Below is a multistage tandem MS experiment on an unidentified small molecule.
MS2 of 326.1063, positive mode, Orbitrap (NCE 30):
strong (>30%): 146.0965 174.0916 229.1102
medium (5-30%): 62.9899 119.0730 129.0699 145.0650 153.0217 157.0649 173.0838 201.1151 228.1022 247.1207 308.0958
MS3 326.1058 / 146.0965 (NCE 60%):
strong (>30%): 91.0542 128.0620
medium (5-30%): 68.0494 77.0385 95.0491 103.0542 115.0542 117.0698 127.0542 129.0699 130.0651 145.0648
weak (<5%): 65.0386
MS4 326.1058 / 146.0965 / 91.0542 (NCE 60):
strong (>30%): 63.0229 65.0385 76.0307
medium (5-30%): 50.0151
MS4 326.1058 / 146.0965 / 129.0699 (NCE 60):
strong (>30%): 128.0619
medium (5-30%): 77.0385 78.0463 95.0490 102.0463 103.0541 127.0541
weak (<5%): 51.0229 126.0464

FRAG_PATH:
C15H20NO5S+, minus C5H8O5S gives C10H12N+, minus C3H5N gives C7H7+
C15H20NO5S+, minus C5H8O5S gives C10H12N+, minus H3N gives C10H9+
Precursor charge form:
[M+H]+
Q: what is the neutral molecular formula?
C15H19NO5S
Top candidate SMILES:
CC(C(=O)N1CC(C(=O)O)C(c2ccccc2)C1)S(C)(=O)=O
